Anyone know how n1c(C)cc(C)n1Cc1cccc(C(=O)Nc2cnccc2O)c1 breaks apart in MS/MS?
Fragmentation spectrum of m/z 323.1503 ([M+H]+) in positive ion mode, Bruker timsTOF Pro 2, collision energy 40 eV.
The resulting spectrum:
89.040/129
90.047/75
109.077/147
118.042/159
143.074/81
144.082/179
158.098/44
168.081/58
169.079/54
170.085/186
183.092/49
184.100/71
185.072/100
185.108/999
198.056/50
199.087/57
210.080/192
213.103/930
227.083/177
305.141/197
